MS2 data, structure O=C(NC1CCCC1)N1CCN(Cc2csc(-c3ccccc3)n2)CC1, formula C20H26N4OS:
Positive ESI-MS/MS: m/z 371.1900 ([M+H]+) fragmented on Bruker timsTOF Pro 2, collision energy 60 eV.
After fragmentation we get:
ms2 = {70.995: 18, 104.050: 42, 147.027: 5, 174.038: (100, "C10H8NS+"), 176.054: (3, "C10H10NS+")}
Ion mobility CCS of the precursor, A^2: 194.7
